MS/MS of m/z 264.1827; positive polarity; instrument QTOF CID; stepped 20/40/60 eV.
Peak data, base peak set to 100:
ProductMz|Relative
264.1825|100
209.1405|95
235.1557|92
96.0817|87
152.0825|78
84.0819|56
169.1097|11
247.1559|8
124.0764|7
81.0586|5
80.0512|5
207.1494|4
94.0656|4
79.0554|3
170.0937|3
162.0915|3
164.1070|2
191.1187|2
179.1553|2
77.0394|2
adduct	[M+H]+
formula	C13H21N5O
smiles	CCc1c(C(=O)NC2CC3(C2)CC3N)nnn1CC
